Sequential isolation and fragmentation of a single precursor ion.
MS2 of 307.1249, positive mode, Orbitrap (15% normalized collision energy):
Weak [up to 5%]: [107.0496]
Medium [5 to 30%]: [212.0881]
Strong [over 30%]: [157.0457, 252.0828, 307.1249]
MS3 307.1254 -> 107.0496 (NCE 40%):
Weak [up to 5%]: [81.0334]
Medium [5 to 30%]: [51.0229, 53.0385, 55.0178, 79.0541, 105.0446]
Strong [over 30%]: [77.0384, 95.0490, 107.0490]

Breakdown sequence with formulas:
C16H17F2N2O2+ -(C9H10F2N2O)-> C7H7O+
What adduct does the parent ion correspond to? [M+H]+
Suggest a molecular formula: C16H16F2N2O2
Predicted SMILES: c1cc(OC(F)F)ccc1CN1CC(Oc2ccncc2)C1
